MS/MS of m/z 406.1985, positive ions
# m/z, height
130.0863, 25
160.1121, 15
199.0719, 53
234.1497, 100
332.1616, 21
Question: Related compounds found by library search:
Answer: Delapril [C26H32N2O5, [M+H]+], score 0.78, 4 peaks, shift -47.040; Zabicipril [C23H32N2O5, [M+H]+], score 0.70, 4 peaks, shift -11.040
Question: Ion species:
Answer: [M+H]+
Question: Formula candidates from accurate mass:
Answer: C16H34F2NO4PS (-0.5 ppm), C15H30F3N3O4S (+0.8 ppm), C19H33FNO3PS (+2.3 ppm), C20H27N3O6 (+3.1 ppm), C23H32ClNOS (+4.7 ppm); 51 CHNOPSFCl formulas within 5 ppm
Question: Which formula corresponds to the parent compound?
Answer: C20H27N3O6
Question: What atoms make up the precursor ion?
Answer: C20H28N3O6+
Question: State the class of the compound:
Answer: Organic acids and derivatives > Carboxylic acids and derivatives > Amino acids, peptides, and analogues
Question: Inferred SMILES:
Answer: CCOC(=O)C(CCc1ccccc1)NC(C)C(=O)N1C(=O)N(C)CC1C(=O)O
Question: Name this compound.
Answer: imidapril
Question: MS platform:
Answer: Orbitrap ID-X
Question: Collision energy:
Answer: NCE 30
